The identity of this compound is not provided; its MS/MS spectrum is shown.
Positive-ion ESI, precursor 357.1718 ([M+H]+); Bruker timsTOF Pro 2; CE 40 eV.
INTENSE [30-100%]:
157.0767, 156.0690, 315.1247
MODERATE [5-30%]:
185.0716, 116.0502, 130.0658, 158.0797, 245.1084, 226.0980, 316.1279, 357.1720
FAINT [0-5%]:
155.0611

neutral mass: 356.1637
fragments: 315.1247 C19H15N4O+, 157.0767 C10H9N2+, 156.0690 C10H8N2+
formula: C22H20N4O
rdbe: 15
groups: amide, nitrile, benzene ring
smiles: c1(-c2cc(C(=O)N(Cc3ccc(C#N)cc3)C(C)C)cnn2)ccccc1
name: N-[(4-cyanophenyl)methyl]-6-phenyl-N-(propan-2-yl)pyridazine-4-carboxamide
